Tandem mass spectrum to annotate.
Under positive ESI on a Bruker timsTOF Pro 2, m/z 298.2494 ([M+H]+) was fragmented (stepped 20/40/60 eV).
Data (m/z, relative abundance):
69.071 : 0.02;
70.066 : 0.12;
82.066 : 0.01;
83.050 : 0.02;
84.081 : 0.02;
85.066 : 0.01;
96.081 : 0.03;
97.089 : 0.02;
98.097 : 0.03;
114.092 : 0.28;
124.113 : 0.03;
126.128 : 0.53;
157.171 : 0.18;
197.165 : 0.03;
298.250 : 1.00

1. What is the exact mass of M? 297.2416
2. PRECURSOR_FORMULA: C16H32N3O2+
3. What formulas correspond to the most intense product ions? 157.171 C9H21N2+; 126.128 C8H16N+; 114.092 C6H12NO+
4. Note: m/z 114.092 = C6H12NO+
5. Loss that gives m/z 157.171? C7H11NO2
6. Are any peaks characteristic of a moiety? 84.081 = tetrahydropyridinium (piperidine type)
7. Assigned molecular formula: C16H31N3O2
8. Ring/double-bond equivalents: 3
9. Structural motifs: amide, secondary amine, tertiary amine, piperidine
10. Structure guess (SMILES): CCN1CCC(N(C)C(=O)CNCC2CCCO2)C(C)C1
